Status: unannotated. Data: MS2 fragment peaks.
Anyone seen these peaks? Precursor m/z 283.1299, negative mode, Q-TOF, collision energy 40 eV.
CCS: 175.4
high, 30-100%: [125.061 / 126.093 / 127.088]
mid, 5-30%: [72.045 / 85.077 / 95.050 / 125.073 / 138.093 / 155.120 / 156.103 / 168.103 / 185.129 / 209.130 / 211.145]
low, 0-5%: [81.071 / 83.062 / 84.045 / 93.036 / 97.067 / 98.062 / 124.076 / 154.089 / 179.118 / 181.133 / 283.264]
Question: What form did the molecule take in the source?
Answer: [M-H]-
Question: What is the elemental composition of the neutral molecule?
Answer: C13H20N2O5
Question: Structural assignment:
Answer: O=C(O)C(=O)N1CCN(C(=O)CCC2CCCO2)CC1
